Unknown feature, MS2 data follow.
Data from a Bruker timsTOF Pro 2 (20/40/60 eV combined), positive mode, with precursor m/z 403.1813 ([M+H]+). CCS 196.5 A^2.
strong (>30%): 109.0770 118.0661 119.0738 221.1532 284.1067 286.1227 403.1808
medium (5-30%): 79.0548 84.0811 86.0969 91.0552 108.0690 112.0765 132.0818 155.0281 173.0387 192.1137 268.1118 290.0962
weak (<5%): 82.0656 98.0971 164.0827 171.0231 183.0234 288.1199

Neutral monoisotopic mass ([M+H]+): 403.1813 - 1.0073 = 402.1740 Da
Mass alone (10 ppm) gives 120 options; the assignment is C20H26N4O3S, error +3.6 ppm, RDBE 10.
Working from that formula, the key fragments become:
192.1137 C10H14N3O+, loss of C10H13NO2S
155.0281 C6H7N2OS+, loss of C14H20N2O2
119.0738 C8H9N+, loss of C12H18N3O3S
118.0661 C8H8N+, loss of C12H19N3O3S
112.0765 C6H10NO+, loss of C14H17N3O2S
109.0770 C6H9N2+, loss of C14H18N2O3S
91.0552 C7H7+, loss of C13H20N4O3S; benzyl/tropylium
Annotation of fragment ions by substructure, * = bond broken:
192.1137 *c1c(C)nn(CC(=O)N(*)C2CC2)c1C
119.0738 *N1CCc2ccccc21
118.0661 *N1CCc2ccccc21
112.0765 *C(=O)N(CC)C1CC1
ID: CCN(C(=O)Cn1nc(C)c(S(=O)(=O)N2CCc3ccccc32)c1C)C1CC1  FORMULA: C20H26N4O3S
